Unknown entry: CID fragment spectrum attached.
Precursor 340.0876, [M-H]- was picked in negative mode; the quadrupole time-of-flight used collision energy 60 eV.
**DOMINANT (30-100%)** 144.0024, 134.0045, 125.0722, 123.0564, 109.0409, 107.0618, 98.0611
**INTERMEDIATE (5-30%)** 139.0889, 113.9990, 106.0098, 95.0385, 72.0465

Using [M-H]-, the arithmetic 340.0876 + 1.0073 gives 341.0949 Da for M.
formula_candidates=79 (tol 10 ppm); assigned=C15H17ClFN3O3; error=+1.8 ppm; rdbe=8
How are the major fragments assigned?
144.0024 C6H4ClFN-, loss of C9H12N2O3
134.0045 C7HFNO-, loss of C8H15ClN2O2
123.0564 C6H7N2O-, loss of C9H9ClFNO2
109.0409 C5H5N2O-, loss of C10H11ClFNO2
98.0611 C5H8NO-, loss of C10H8ClFN2O2
Likely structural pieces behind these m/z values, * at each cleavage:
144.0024 *Nc1ccc(Cl)c(F)c1
134.0045 *C(=O)Nc1ccc(*)c(F)c1
98.0611 *N(C)C(=O)C(*)(C)C
Spectrum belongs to N-(4-chloro-3-fluorophenyl)-2-oxo-2-(2,2,4-trimethyl-3-oxopiperazin-1-yl)acetamide (C15H17ClFN3O3); structure given as c1cc(NC(=O)C(=O)N2CCN(C)C(=O)C2(C)C)cc(F)c1Cl.
